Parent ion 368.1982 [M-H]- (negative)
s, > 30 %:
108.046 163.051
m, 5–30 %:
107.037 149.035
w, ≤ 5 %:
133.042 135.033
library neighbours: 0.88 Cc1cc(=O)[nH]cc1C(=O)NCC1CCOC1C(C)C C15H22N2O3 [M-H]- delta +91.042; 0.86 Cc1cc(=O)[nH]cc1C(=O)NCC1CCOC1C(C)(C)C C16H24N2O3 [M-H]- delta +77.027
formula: C21H27N3O3
rdbe: 10
smiles: Cc1cc(=O)[nH]cc1C(=O)NCC1(NC(C)c2ccccc2)CCOCC1
name: 4-methyl-6-oxo-N-({4-[(1-phenylethyl)amino]oxan-4-yl}methyl)-1,6-dihydropyridine-3-carboxamide
instrument: Bruker timsTOF Pro 2
collision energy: 60 eV
ccs: 199.3
